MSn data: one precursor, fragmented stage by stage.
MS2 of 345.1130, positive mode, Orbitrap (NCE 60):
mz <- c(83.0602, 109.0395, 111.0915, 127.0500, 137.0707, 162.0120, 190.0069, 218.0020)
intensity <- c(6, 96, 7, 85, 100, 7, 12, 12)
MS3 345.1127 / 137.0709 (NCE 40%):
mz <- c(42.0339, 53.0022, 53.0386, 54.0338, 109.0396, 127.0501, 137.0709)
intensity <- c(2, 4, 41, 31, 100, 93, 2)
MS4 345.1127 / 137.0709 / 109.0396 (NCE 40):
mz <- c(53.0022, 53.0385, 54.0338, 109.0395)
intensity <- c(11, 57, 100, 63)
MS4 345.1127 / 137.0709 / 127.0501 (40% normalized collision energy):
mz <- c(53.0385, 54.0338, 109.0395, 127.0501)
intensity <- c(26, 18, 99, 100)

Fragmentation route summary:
C15H17N6O2S+, minus C8H8N4OS gives C7H9N2O+, minus C2H4 gives C5H5N2O+
- Ion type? [M+H]+
- Empirical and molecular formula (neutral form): C15H16N6O2S
- Structure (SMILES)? CCn1nc(C)cc1C(=O)Nc1nc(-c2c[nH]c(C(N)=O)c2)cs1
